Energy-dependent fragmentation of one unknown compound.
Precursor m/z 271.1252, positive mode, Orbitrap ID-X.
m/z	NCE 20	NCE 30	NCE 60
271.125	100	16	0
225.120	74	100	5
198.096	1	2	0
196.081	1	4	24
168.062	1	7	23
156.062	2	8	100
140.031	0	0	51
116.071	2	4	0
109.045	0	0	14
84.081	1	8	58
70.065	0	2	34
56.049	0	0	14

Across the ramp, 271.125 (C13H17F2N2O2+) is the base peak at the low end and 156.062 (C8H8F2N+) at the high end.
adduct: [M+H]+
formula: C13H16F2N2O2
smiles: CC(C(=O)O)N1CCN(c2cc(F)ccc2F)CC1
name: 2-[4-(2,5-difluorophenyl)piperazin-1-yl]propanoic acid
